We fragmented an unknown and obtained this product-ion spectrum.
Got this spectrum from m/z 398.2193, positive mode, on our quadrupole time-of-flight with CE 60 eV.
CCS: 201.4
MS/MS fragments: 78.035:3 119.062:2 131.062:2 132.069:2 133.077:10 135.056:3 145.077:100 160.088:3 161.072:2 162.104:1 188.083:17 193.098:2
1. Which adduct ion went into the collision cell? [M+H]+
2. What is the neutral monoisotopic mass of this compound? 397.2114
3. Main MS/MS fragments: 188.083 C10H10N3O+; 145.077 C9H9N2+; 135.056 C7H7N2O+; 133.077 C8H9N2+
4. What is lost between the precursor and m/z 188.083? C11H18N2O2
5. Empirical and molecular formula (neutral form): C21H27N5O3
6. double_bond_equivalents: 11
7. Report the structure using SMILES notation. COCCn1nc2c(c1C(=O)NCc1c(C)nc3ccccn13)CC(C)OC2C
